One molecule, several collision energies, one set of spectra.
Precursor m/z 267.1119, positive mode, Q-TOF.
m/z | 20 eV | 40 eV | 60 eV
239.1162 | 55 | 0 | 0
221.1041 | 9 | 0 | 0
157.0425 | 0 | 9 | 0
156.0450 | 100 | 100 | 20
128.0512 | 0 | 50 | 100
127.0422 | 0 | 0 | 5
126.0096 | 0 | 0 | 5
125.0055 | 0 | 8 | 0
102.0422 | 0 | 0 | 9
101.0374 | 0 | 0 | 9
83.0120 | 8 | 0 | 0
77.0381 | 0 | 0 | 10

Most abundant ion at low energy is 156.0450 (C10H6NO+); at high energy it is 128.0512 (C9H6N+).
Question: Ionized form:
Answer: [M+H-H2O]+
Question: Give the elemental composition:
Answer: C16H16N2O3
Question: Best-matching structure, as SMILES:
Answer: c1ccc2cccnc2c1C(=O)NC1(C(=O)O)CCCC1
